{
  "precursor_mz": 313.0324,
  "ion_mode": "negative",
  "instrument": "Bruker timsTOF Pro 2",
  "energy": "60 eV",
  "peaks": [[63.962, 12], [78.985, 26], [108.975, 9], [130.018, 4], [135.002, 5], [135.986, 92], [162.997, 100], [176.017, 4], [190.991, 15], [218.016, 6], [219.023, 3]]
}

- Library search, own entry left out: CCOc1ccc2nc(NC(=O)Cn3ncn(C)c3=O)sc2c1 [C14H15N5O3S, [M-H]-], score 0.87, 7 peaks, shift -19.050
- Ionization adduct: [M-H]-
- Formulas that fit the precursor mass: C12H14N2O4S2 (+0.6 ppm), C12H9ClF2N4O2 (+4.7 ppm), C18H9F3S (+6.3 ppm), C8H7F5N6S (+7.5 ppm); 88 CHNOPSFCl formulas within 10 ppm
- Formula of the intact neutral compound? C12H14N2O4S2
- Precursor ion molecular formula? C12H13N2O4S2-
- Major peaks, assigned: 190.991 C8H3N2O2S-; 162.997 C7H3N2OS-; 78.985 CH3O2S-
- Name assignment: 3-methanesulfonyl-N-(6-methoxy-1,3-benzothiazol-2-yl)propanamide
- Inferred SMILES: COc1ccc2nc(NC(=O)CCS(C)(=O)=O)sc2c1
